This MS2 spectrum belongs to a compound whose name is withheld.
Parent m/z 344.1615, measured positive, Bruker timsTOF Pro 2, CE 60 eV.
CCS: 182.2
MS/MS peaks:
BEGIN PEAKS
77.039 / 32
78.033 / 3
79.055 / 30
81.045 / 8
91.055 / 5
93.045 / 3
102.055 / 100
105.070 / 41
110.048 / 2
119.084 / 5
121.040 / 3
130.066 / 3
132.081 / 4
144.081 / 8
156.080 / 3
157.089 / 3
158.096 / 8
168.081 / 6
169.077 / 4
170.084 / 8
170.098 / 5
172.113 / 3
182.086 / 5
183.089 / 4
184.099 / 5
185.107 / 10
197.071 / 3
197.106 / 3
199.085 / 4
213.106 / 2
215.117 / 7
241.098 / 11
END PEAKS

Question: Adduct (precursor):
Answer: [M+H]+
Question: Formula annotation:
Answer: C18H21N3O4
Question: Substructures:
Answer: amide; methoxy; carbamate; benzene ring; pyridine
Question: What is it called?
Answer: methyl N-({[2-(2,3-dimethylphenoxy)pyridin-3-yl]carbamoyl}methyl)-N-methylcarbamate
Question: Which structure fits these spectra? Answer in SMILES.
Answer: COC(=O)N(C)CC(=O)Nc1cccnc1Oc1cccc(C)c1C
